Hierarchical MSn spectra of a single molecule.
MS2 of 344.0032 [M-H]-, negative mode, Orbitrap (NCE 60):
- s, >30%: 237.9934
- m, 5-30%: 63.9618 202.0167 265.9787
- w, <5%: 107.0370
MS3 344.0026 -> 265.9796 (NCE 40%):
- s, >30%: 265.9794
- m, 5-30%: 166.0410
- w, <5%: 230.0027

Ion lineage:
C13H12Cl2N3O2S- -(C3H7Cl)-> C10H5ClN3O2S-
Write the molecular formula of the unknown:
C13H13Cl2N3O2S
SMILES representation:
CC(C)S(=O)(=O)c1ccccc1Nc1nc(Cl)ncc1Cl
